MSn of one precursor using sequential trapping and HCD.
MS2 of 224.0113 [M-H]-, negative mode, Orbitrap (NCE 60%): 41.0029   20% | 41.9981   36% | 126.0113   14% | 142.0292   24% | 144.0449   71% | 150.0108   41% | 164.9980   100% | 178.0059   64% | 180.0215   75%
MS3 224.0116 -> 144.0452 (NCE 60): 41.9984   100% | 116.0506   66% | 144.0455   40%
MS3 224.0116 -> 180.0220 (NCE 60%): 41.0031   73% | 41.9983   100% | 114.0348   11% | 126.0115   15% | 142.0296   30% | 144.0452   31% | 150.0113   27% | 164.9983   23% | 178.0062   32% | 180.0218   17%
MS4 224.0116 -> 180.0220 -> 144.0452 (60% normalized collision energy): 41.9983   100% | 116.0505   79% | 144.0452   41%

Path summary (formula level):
C10H7ClNO3- -(CHClO2)-> C9H6NO-
C10H7ClNO3- -(CO2)-> C9H7ClNO- -(ClH)-> C9H6NO-
{"formula": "C10H8ClNO3", "smiles": "N1C(=O)C(CC(=O)O)c2cc(Cl)ccc21"}
